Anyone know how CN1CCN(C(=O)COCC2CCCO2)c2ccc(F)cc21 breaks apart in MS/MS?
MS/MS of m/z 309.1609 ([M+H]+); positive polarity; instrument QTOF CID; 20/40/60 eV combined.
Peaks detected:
MODERATE (5–30 %): 67.0544 [C5H7+]; 71.0491 [C4H7O+]; 109.0452 [C7H6F+]; 118.0655 [C8H8N+]; 136.0562 [C8H7FN+]; 138.0707 [C8H9FN+]; 149.0512 [C8H6FN2+]; 150.0589 [C8H7FN2+]; 151.0683 [C8H8FN2+]; 163.0667 [C9H8FN2+]; 164.0743 [C9H9FN2+]; 165.0823 [C9H10FN2+]; 167.0973 [C9H12FN2+]; 207.0930 [C11H12FN2O+]; 225.1038 [C11H14FN2O2+]
INTENSE (> 30 %): 85.0648 [C5H9O+]; 115.0758 [C6H11O2+]; 166.0902 [C9H11FN2+]; 179.0984 [C10H12FN2+]; 309.1612 [C16H22FN2O3+]
